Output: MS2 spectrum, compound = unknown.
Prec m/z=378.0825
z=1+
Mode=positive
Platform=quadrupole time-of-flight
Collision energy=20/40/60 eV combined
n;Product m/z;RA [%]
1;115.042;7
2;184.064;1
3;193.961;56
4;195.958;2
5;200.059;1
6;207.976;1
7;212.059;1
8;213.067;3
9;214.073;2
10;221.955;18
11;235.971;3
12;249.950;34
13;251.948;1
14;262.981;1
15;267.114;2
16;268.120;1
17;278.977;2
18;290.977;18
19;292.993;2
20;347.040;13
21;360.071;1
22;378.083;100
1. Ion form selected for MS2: [M+H]+
2. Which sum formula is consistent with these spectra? C17H20BrN3O2
3. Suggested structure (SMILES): CNCC1CCCN(C(=O)c2cc(O)nc3ccc(Br)cc23)C1
